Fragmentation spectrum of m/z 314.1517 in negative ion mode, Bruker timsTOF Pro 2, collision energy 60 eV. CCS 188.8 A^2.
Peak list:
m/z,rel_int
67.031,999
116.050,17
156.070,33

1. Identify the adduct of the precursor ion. [M-H]-
2. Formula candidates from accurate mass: C11H27Cl2N5O (-0.9 ppm), C17H21N3O3 (+2.2 ppm), C12H22ClN7O (+4.9 ppm); 34 CHNOPSFCl formulas within 10 ppm
3. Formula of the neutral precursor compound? C17H21N3O3
4. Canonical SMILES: O=C(O)C(CC(C)C)NC(=O)c1ccc(Cn2ccnc2)cc1
